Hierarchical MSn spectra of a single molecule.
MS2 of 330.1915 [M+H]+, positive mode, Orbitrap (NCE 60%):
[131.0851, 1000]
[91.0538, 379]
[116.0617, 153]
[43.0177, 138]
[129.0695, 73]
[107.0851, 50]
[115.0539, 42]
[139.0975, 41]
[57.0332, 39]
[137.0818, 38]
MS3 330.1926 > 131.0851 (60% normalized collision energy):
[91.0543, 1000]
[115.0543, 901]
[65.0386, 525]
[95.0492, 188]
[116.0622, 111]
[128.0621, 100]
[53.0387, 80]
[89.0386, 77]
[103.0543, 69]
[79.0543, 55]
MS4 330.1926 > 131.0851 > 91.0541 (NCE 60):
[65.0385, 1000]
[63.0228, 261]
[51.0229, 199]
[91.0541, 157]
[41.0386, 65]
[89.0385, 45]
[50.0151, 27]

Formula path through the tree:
C17H24N5O2+ -(C7H13N5O2)-> C10H11+ -(C3H4)-> C7H7+
Q: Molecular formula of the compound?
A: C17H23N5O2
Q: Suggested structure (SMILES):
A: Cc1nc2n(n1)CCN(C(=O)NCc1ccc(C(C)(C)O)cc1)C2
